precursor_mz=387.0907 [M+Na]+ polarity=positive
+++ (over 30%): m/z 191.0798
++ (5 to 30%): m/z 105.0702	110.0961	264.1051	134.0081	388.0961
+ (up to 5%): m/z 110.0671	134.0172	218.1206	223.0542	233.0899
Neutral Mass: 364.1028
Formula: C16H20N4O2S2
Fragments: 191.0798 C8H12N2NaO2+, 110.0961 C7H12N+
Groups: amide; lactam; thioether; thiophene; pyrimidine
Smiles: Cc1sc2ncnc(SCCC(=O)NC3CCCNC3=O)c2c1C
Instrument: Bruker timsTOF Pro 2
Collision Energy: 40 eV
Ccs: 189.4
